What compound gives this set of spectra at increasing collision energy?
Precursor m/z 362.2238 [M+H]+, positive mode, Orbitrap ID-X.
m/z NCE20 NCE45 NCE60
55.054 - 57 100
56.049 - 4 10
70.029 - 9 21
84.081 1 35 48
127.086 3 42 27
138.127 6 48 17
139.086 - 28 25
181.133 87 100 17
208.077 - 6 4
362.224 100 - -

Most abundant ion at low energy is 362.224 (C20H29FN3O2+); at high energy it is 55.054 (C4H7+).
Q: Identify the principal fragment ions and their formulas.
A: 181.133 C10H17N2O+; 139.086 C7H11N2O+; 138.127 C9H16N+; 127.086 C6H11N2O+; 84.081 C5H10N+; 70.029 C3H4NO+; 55.054 C4H7+
Q: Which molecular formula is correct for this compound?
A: C20H28FN3O2
Q: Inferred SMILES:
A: O=C(NC1CCN(CC2CC2)CC1)N1CCOC(c2cccc(F)c2)C1
